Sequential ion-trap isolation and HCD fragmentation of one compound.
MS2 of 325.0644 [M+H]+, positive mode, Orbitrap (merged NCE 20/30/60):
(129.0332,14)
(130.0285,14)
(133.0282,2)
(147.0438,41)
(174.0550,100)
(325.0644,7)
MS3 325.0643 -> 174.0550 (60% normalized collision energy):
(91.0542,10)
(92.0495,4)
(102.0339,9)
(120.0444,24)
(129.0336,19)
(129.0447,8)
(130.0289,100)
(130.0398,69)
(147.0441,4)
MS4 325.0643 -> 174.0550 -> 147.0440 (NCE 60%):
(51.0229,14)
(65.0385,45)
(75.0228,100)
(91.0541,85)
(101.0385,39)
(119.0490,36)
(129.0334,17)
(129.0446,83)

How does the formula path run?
C17H13N2O3S+ -(C7H5NOS)-> C10H8NO2+ -(CHN)-> C9H7O2+
1. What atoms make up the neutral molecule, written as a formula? C17H12N2O3S
2. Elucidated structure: O=C1c2ccccc2C(=O)N1CCSc1nc2ccccc2o1
